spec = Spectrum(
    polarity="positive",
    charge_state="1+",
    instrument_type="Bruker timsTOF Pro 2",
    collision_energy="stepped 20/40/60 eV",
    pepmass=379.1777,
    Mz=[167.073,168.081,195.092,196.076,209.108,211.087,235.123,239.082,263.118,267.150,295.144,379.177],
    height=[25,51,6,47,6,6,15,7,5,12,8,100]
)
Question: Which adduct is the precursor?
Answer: [M+H]+
Question: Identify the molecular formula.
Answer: C21H22N4O3
Question: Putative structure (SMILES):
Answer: COC1CC(c2nnc(C)o2)N(C(=O)c2cc(C3CC3)nc3ccccc23)C1
Question: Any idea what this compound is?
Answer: 2-cyclopropyl-4-[(2R,4R)-4-methoxy-2-(5-methyl-1,3,4-oxadiazol-2-yl)pyrrolidine-1-carbonyl]quinoline
